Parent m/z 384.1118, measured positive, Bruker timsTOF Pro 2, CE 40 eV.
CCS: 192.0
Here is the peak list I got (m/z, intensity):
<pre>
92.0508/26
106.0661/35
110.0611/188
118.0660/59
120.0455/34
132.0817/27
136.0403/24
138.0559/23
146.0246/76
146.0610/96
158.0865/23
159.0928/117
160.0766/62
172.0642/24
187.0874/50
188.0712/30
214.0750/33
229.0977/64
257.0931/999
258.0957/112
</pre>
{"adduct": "[M+H]+", "fragments": "146.0610 C9H8NO+, 146.0246 C8H4NO2+, 110.0611 C6H8NO+", "formula": "C20H18ClN3O3", "smiles": "Cc1noc(C)c1CC(=O)Nc1cccc(C(=O)Nc2cccc(Cl)c2)c1"}
